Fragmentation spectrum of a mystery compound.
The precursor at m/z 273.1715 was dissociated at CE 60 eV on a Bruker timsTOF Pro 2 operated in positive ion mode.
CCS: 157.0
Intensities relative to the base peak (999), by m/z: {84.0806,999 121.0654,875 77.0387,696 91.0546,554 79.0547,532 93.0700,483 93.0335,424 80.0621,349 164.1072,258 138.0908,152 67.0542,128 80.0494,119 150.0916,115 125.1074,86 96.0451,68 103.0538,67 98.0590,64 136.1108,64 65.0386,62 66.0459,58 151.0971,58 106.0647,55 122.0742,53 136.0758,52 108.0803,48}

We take [M+H]+, so the intact neutral weighs 273.1715 - 1.0073 = 272.1642 Da.
Of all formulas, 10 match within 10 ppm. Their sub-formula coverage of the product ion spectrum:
C15H20N4O +1.9 ppm, 99%
C12H21FN4O2 -2.3 ppm, 99%
C13H25N2O2P -4.2 ppm, 98%
Tie-break: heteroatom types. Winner C15H20N4O (+1.9 ppm, RDBE 8); runner-up C12H21FN4O2 needs more element kinds.
Proposed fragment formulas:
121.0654 C8H9O+, loss of C7H12N4
93.0700 C7H9+, loss of C8H12N4O
93.0335 C6H5O+, loss of C9H16N4
91.0546 C7H7+, loss of C8H14N4O
84.0806 C5H10N+, loss of C10H11N3O
79.0547 C6H7+, loss of C9H14N4O
77.0387 C6H5+, loss of C9H16N4O
Top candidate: 1-{[(2S)-1-{bicyclo[2.2.1]hept-5-ene-2-carbonyl}pyrrolidin-2-yl]methyl}-1H-1,2,3-triazole, C15H20N4O, SMILES O=C(C1CC2C=CC1C2)N1CCCC1Cn1ccnn1
